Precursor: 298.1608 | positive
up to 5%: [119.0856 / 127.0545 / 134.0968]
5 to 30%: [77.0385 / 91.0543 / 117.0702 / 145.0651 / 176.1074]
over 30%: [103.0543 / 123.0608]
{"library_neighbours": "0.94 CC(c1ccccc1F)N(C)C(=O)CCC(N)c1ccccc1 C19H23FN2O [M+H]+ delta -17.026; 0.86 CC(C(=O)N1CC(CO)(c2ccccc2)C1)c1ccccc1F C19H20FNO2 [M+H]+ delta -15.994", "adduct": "[M+H-NH3]+", "neutral_mass": "314.1794", "candidate_formulas": "C19H23FN2O (+2.0 ppm), C18H28ClFO (-3.8 ppm), C12H28FN2O4P (+9.5 ppm); 23 CHNOPSFCl formulas within 10 ppm", "formula": "C19H23FN2O", "fragments": "176.1074 C11H14NO+, 145.0651 C10H9O+, 134.0968 C9H12N+, 123.0608 C8H8F+, 117.0702 C9H9+, 103.0543 C8H7+, 91.0543 C7H7+, 77.0385 C6H5+", "smiles": "c1(C(C)N(C)C(=O)CCC(N)c2ccccc2)ccc(F)cc1", "instrument": "Bruker timsTOF Pro 2", "collision_energy": "40 eV", "ccs": "171.0"}
